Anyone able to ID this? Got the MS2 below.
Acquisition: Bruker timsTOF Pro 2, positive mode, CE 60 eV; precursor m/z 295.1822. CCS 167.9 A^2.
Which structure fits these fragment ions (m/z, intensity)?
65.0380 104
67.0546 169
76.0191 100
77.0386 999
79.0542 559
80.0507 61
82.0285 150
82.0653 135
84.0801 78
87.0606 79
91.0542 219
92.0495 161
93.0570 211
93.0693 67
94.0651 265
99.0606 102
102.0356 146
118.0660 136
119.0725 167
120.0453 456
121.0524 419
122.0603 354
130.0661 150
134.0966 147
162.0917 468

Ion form [M+H]+; neutral M computed as 295.1822 - 1.0073 = 294.1749.
Tolerance 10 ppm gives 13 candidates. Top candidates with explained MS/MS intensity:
C16H23FN2O2 +1.9 ppm, 100%
C16H26N2OS -5.6 ppm, 97%
C19H22N2O +5.8 ppm, 97%
Peak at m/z 99.0606: consistent with C6H8F+ from C16H23FN2O2, impossible for C19H22N2O.
Of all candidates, C16H23FN2O2 explains the product ions best (+1.9 ppm, RDBE 6).
Assign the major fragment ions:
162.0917 C10H12NO+, loss of C6H12FNO
122.0603 C7H8NO+, loss of C9H16FNO
121.0524 C7H7NO+, loss of C9H17FNO
120.0453 C4H7FNO2+, loss of C12H17N
94.0651 C6H8N+, loss of C10H16FNO2
93.0570 C6H7N+, loss of C10H17FNO2
91.0542 C7H7+, loss of C9H17FN2O2
79.0542 C6H7+, loss of C10H17FN2O2
77.0386 C6H5+, loss of C10H19FN2O2
These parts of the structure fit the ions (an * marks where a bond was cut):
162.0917 *C(=O)c1cc(C)n(C2CC2)c1C
122.0603 *C(=O)c1cc(C)n(*)c1C
121.0524 *C(=O)c1cc(C)n(*)c1C
94.0651 *c1cc(C)n(*)c1C
Annotated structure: [1-(1-cyclopropyl-2,5-dimethyl-1H-pyrrole-3-carbonyl)-3-fluoropiperidin-3-yl]methanol (C16H23FN2O2), Cc1cc(C(=O)N2CCCC(F)(CO)C2)c(C)n1C1CC1
